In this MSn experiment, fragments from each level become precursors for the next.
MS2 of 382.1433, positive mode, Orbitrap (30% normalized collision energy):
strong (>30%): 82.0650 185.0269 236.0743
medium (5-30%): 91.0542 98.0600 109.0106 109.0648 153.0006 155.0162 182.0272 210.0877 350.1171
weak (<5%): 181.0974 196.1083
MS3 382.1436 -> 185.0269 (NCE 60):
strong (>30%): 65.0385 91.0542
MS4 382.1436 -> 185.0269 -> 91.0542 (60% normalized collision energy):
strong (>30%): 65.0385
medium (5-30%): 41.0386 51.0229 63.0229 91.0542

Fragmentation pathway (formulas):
C17H24N3O5S+ -(C9H15N3O2)-> C8H9O3S+ -(CH2O3S)-> C7H7+
Q: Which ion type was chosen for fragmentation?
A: [M+H]+
Q: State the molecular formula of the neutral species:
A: C17H23N3O5S
Q: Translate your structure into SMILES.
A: COCc1ccccc1S(=O)(=O)N1CCC(C2(C)NC(=O)NC2=O)CC1
